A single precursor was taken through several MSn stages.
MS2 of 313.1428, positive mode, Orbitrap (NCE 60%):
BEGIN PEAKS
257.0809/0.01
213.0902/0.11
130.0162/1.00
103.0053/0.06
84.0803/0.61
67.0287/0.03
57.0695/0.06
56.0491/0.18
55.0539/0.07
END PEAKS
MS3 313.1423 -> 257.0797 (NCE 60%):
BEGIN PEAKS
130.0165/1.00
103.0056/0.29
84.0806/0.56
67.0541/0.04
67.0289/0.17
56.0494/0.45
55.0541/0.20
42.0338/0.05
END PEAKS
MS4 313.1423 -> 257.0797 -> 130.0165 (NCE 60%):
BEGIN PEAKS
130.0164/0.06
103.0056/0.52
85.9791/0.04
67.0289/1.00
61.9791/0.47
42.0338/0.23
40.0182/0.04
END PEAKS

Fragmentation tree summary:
C14H22ClN4O2+ -(C4H8)-> C10H14ClN4O2+ -(C6H9NO2)-> C4H5ClN3+
{"adduct": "[M+H]+", "formula": "C14H21ClN4O2", "smiles": "C1CN(C(=O)OC(C)(C)C)CCC1Nc1cc(Cl)ncn1"}
